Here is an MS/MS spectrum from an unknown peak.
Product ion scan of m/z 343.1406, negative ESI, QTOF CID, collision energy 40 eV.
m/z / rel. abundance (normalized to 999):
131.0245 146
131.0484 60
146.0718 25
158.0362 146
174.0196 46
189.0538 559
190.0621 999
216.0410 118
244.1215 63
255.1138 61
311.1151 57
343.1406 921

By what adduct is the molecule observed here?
[M-H]-
State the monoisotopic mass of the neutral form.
344.1485
Which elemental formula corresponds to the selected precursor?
C17H19N4O4-
Which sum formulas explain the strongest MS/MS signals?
311.1151 C16H15N4O3-; 216.0410 C10H6N3O3-; 190.0621 C9H8N3O2-; 158.0362 C8H4N3O-; 131.0245 C7H3N2O-
Which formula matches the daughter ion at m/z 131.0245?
C7H3N2O-
Loss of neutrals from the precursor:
CH4O (methanol) to 311.1151
So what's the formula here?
C17H20N4O4
What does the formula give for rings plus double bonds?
10
What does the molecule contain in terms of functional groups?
ester, amide, lactam, methoxy, benzene ring, pyrazole
Deduced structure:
N(C(=O)CN1CCCCCC1=O)c1ccc2[nH]nc(C(=O)OC)c2c1
